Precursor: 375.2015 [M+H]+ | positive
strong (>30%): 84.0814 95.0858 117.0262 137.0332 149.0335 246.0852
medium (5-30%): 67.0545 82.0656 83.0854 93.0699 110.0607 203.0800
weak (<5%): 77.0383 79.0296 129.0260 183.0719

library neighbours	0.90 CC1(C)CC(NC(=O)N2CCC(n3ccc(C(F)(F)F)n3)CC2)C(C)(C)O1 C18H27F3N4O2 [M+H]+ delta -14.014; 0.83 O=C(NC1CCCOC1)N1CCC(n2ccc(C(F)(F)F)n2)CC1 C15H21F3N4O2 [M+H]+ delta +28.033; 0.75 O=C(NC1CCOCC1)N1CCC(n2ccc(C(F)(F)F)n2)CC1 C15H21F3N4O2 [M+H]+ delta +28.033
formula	C17H25F3N4O2
fragments	246.0852 C10H11F3N3O+, 137.0332 C4H4F3N2+, 117.0262 C4H3F2N2+, 95.0858 C7H11+, 84.0814 C5H10N+
smiles	CC1(C)CC(NC(=O)N2CCC(n3ccc(C(F)(F)F)n3)CC2)CCO1
name	N-(2,2-dimethyloxan-4-yl)-4-[3-(trifluoromethyl)-1H-pyrazol-1-yl]piperidine-1-carboxamide
instrument	Bruker timsTOF Pro 2
collision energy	60 eV
ccs	179.9
